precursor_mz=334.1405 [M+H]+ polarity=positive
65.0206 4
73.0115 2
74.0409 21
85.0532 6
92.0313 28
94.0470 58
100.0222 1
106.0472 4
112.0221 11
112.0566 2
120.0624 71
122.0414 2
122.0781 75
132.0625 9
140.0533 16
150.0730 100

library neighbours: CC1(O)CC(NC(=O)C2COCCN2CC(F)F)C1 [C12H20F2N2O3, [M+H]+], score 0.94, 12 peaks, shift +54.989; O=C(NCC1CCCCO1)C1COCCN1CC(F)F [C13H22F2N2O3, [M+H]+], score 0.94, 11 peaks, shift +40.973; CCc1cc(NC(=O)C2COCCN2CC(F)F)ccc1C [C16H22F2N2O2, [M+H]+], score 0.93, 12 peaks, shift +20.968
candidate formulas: C15H25FNO2PS (+1.4 ppm), C14H21F2N3O2S (+2.9 ppm), C10H20N7O4P (+5.4 ppm), C11H25FNO7P (-6.1 ppm); 53 CHNOPSFCl formulas within 10 ppm
formula: C14H21F2N3O2S
fragments: 150.0730 C6H10F2NO+; 122.0781 C5H10F2N+; 120.0624 C5H8F2N+; 94.0470 C3H6F2N+; 92.0313 C3H4F2N+
groups: amide, tertiary amine, morpholine, thiazole
smiles: CCC(NC(=O)C1COCCN1CC(F)F)c1nc(C)cs1
instrument: Bruker timsTOF Pro 2
collision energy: 60 eV
